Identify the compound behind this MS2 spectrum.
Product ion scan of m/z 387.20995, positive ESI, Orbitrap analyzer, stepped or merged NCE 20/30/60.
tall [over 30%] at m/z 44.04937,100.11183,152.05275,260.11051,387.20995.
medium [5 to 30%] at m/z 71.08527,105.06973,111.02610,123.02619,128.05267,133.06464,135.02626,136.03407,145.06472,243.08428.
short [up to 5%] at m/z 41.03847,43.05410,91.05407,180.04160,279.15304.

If [M+H]+ is correct, the neutral compound is 387.20995 - 1.0073 = 386.2027 Da.
Q: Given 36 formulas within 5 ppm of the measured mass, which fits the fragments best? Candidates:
C14H26N8O5 +0.1 ppm, 92%
C22H30N2O2S -0.3 ppm, 100%
C17H31ClN6S +1.9 ppm, 95%
C19H31FN2O3S -3.3 ppm, 74%
C15H27FN8OS +3.7 ppm, 97%
Rather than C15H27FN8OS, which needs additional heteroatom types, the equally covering C22H30N2O2S is selected (-0.3 ppm, RDBE 9).
Top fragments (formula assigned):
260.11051 C15H18NOS+, loss of C7H13NO
152.05275 C8H10NS+, loss of C14H21NO2
136.03407 C8H8S+, loss of C14H23N2O2
135.02626 C8H7S+, loss of C14H24N2O2
133.06464 C9H9O+, loss of C13H22N2OS
123.02619 C7H7S+, loss of C15H24N2O2
100.11183 C6H14N+, loss of C16H17NO2S
71.08527 C5H11+, loss of C17H20N2O2S
44.04937 C2H6N+, loss of C20H25NO2S
Which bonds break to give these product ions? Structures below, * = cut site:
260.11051 *N1CCc2sccc2C1COc1cccc(C)c1
152.05275 *CC1c2ccsc2CCN1*
133.06464 *C(*)COc1cccc(C)c1
100.11183 *CNCC(C)CC
Output: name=RU-SKI 43; formula=C22H30N2O2S; smiles=CCC(C)CNCC(=O)N1CCc2sccc2C1COc1cccc(C)c1
